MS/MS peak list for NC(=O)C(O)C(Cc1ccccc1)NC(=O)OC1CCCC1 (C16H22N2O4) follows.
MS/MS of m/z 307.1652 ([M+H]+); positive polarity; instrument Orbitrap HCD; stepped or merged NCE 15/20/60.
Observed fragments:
120.0804 [1.00] C8H10N+
195.1128 [0.96] C10H15N2O2+
103.0539 [0.11] C8H7+
91.0540 [0.06] C7H7+
93.0696 [0.04] C7H9+
150.0912 [0.02] C9H12NO+
